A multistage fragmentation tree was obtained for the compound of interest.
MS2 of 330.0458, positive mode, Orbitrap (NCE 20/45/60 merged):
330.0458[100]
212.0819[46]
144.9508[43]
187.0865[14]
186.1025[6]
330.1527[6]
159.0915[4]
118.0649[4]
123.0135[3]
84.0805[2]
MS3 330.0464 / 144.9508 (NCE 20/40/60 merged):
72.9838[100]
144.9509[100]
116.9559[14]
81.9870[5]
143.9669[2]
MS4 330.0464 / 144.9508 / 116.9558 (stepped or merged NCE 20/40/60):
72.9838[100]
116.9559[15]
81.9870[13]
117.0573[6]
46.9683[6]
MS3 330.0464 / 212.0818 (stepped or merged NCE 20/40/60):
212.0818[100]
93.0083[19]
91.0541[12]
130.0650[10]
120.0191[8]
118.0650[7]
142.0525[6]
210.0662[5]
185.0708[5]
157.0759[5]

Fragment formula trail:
C16H13ClN3OS+, minus C11H11N3 gives C5H2ClOS+, minus CO gives C4H2ClS+
C16H13ClN3OS+, minus C4H3ClS gives C12H10N3O+
1. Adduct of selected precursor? [M+H]+
2. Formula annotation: C16H12ClN3OS
3. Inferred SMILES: Cc1ccc(-c2ncc(NC(=O)c3ccc(Cl)s3)cn2)cc1
